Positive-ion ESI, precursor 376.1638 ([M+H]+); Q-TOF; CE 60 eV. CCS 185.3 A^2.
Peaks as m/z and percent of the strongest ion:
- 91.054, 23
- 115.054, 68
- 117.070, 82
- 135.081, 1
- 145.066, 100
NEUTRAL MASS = 375.1558
PRECURSOR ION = C20H21F3N3O+
FRAGMENTS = 145.066 C10H9O+; 117.070 C9H9+; 115.054 C9H7+; 91.054 C7H7+
DIAGNOSTIC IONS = 91.054 = benzyl/tropylium
FORMULA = C20H20F3N3O
RDBE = 11
GROUPS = amide; aniline nitrogen; benzene ring; pyridine; piperazine; trifluoromethyl
SMILES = O=C(c1ccc2c(c1)CCC2)N1CCN(c2ccc(C(F)(F)F)cn2)CC1
